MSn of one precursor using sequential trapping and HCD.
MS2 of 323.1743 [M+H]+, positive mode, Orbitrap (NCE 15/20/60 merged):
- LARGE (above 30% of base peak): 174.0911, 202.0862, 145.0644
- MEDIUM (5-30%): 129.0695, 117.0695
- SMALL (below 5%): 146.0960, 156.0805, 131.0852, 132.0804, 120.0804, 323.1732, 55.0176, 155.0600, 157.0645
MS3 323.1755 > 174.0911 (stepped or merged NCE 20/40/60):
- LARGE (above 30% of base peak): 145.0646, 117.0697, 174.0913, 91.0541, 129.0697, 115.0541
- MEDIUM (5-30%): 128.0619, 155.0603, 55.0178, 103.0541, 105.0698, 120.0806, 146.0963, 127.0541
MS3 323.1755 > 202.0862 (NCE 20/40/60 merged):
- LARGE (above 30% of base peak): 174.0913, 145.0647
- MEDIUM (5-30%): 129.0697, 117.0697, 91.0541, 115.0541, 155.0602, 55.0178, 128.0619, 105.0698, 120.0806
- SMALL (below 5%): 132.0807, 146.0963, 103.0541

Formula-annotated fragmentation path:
C20H23N2O2+ -(C9H11NO)-> C11H12NO+
C20H23N2O2+ -(C8H11N)-> C12H12NO2+
Suggest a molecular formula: C20H22N2O2
Best-matching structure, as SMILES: Cc1ccc(NC(=O)CN2CC(c3ccccc3)CC2=O)cc1C
Molecule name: N-(3,4-dimethylphenyl)-2-(2-oxo-4-phenyl-1-pyrrolidinyl)acetamide
